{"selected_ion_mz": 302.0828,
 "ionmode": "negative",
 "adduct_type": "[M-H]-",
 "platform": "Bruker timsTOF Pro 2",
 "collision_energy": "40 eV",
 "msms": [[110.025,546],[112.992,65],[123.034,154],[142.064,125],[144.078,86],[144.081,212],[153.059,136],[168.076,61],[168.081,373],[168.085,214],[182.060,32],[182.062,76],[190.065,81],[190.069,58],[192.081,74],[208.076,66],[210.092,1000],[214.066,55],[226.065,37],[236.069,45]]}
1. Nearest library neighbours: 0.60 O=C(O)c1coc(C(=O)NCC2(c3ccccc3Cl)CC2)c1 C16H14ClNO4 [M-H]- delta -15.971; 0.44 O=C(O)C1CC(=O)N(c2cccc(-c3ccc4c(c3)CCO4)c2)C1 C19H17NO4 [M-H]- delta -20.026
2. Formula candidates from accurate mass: C11H15ClFN5O2 (+0.8 ppm), C16H14FNO4 (-2.0 ppm), C17H15F2NS (+2.5 ppm), C14H14ClN5O (+4.6 ppm); 51 CHNOPSFCl formulas within 10 ppm
3. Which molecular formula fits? C16H14FNO4
4. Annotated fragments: 210.092 C14H12NO-, 208.076 C14H10NO-, 192.081 C14H10N-, 190.069 C11H9FNO-, 190.065 C14H8N-, 144.081 C10H10N-, 142.064 C10H8N-, 110.025 C5H4NO2-
5. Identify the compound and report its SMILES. O=C(O)c1coc(C(=O)NCC2(c3ccccc3F)CC2)c1
6. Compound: 5-({[1-(2-fluorophenyl)cyclopropyl]methyl}carbamoyl)furan-3-carboxylic acid
